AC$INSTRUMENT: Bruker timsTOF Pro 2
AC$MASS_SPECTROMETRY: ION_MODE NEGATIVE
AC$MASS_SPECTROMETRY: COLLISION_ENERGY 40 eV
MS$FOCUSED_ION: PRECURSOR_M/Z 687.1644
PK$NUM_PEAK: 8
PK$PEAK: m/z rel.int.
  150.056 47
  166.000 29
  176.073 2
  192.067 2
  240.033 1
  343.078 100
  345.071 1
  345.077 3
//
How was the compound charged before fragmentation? [2M-H]-. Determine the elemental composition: C14H20N2O4S2. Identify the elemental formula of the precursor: C28H39N4O8S4-. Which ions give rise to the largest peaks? 343.078 C14H19N2O4S2-; 166.000 C4H8NO2S2-; 150.056 C8H8NO2-. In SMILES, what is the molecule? Cc1ccc(C(=O)NCCS(=O)(=O)N2CCSCC2)c(O)c1. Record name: 2-hydroxy-4-methyl-N-[2-(thiomorpholine-4-sulfonyl)ethyl]benzamide.
